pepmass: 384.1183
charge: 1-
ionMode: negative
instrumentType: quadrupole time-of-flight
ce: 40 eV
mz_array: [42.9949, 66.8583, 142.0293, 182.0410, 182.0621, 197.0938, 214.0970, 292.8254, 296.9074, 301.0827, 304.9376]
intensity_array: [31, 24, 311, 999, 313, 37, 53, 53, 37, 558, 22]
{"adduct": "[M-H]-", "candidate_formulas": "C18H22F2NO4P (+0.3 ppm), C20H17F2N3O3 (+4.6 ppm), C25H17F2NO (-5.8 ppm), C12H24F5N3OS2 (-6.5 ppm), C16H24N3O4PS (+8.0 ppm); 119 CHNOPSFCl formulas within 10 ppm", "formula": "C20H17F2N3O3", "smiles": "CC(NC(=O)c1cc2c(OC(F)F)cccc2[nH]1)c1ccc2c(c1)CC(=O)N2"}
